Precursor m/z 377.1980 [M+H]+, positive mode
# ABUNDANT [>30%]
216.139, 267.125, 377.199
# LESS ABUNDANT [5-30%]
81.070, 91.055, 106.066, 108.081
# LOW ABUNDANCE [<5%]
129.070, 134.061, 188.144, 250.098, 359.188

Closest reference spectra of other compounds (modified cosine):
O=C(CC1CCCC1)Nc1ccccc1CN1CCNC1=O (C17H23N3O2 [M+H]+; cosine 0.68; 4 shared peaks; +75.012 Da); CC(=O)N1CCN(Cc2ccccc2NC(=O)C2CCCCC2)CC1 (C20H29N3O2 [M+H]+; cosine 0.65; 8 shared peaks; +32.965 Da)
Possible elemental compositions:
C22H24N4O2 (+2.1 ppm), C12H25FN10OS (-2.7 ppm), C16H26F2N4O4 (-4.0 ppm), C14H31F2N2O5P (-8.4 ppm); 70 CHNOPSFCl formulas within 10 ppm
What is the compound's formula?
C22H24N4O2
Major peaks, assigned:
359.188 C22H23N4O+, 267.125 C15H15N4O+, 216.139 C14H18NO+, 188.144 C13H18N+, 108.081 C7H10N+, 106.066 C7H8N+, 91.055 C7H7+, 81.070 C6H9+
Annotated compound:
N-{3-[({4-oxo-4H-pyrido[1,2-a]pyrimidin-2-yl}amino)methyl]phenyl}cyclohexanecarboxamide
Structure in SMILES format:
O=C(Nc1cccc(CNc2cc(=O)n3ccccc3n2)c1)C1CCCCC1
Instrument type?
Bruker timsTOF Pro 2
CE:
stepped 20/40/60 eV
Collision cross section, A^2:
190.9
